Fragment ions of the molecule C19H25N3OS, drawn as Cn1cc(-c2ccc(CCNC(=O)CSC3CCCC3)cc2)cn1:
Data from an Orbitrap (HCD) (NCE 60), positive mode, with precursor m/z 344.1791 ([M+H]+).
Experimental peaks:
LARGE: m/z 185.1069 [C12H13N2+]
MEDIUM: m/z 202.1335 [C12H16N3+],172.0991 [C11H12N2+],170.0834 [C11H10N2+],158.0959,144.0803 [C10H10N+],143.0724 [C10H9N+],130.0646 [C9H8N+],117.0693,85.0755,67.0538 [C5H7+]
SMALL: m/z 200.1177 [C12H14N3+],157.0753 [C10H9N2+],155.0598 [C10H7N2+],69.0695 [C5H9+],42.0336 [C2H4N+]
